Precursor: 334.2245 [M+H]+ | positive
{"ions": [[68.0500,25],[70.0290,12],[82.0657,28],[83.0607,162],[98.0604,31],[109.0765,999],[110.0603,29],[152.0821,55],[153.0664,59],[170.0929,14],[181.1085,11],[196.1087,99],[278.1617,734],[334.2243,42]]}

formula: C17H27N5O2
precursor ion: C17H28N5O2+
fragments: 278.1617 C13H20N5O2+, 109.0765 C6H9N2+, 83.0607 C4H7N2+
groups: urea, pyrazole
smiles: Cc1nn(C(C)(C)C)cc1C(C)NC(=O)NCc1c(C)noc1C
instrument: Bruker timsTOF Pro 2
collision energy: stepped 20/40/60 eV
ccs: 172.3
